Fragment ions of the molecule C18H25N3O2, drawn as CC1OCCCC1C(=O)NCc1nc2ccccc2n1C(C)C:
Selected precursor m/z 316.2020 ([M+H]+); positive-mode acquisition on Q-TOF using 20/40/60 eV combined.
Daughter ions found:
M/Z: 99.0805 104.0496 131.0608 148.0874 173.1079 190.1344 274.1547 316.2026
RelativeIntensity: 75 42 553 94 373 137 46 1000
ion: [C6H11O+] - [C8H7N2+] [C8H10N3+] [C11H13N2+] [C11H16N3+] [C15H20N3O2+] [C18H26N3O2+]
